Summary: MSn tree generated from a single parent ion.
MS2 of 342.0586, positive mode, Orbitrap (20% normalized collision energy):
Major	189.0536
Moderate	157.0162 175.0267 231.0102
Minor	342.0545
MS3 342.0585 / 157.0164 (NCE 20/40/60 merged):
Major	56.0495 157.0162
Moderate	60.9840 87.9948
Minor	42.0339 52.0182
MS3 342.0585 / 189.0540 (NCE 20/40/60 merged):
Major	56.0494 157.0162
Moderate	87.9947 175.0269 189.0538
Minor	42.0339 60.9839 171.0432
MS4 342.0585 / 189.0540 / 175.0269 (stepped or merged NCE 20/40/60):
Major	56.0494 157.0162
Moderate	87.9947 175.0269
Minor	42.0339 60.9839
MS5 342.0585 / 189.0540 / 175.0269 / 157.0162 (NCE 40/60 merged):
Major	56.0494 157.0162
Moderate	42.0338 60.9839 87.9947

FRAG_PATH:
C13H14ClFN5OS+, minus C7H8FN3S gives C6H6ClN2O+
C13H14ClFN5OS+, minus C7H4FNS gives C6H10ClN4O+
- Anyone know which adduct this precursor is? [M+H]+
- what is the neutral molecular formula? C13H13ClFN5OS
- Candidate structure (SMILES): Cc1c(Cl)c(C(=O)NNC(=S)Nc2ccc(F)cc2)nn1C
- Name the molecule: 2-[(4-chloro-1,5-dimethyl-1H-pyrazol-3-yl)carbonyl]-N-(4-fluorophenyl)hydrazinecarbothioamide
